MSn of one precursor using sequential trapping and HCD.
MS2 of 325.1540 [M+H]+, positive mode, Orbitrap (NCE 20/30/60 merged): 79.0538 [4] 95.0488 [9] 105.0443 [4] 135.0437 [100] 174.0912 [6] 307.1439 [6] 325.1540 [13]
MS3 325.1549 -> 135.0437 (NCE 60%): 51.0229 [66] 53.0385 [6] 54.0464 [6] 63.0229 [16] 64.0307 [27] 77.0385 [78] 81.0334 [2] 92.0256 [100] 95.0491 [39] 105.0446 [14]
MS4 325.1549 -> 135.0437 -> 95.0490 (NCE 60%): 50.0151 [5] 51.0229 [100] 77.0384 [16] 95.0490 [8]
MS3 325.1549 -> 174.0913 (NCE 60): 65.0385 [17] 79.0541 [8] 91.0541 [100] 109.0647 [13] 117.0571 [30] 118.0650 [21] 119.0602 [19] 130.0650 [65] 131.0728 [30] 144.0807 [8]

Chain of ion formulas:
C19H21N2O3+ -(C11H14N2O)-> C8H7O2+ -(C2O)-> C6H7O+
C19H21N2O3+ -(C8H9NO2)-> C11H12NO+
From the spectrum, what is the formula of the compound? C19H20N2O3
Report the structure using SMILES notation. COc1ccccc1C(=O)NC1CCN(c2ccc(C)cc2)C1=O
